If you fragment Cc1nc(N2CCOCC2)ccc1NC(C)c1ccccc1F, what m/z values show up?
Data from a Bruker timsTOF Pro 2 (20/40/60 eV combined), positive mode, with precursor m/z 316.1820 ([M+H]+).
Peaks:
strong (>30%): 193.122 [C10H15N3O+] 316.184 [C18H23FN3O+]
medium (5-30%): 135.080 147.080 148.087 [C8H10N3+]
weak (<5%): 106.053 [C6H6N2+] 107.061 [C6H7N2+] 108.069 [C6H8N2+] 123.061 [C8H8F+] 134.073 162.103 192.114 [C10H14N3O+]
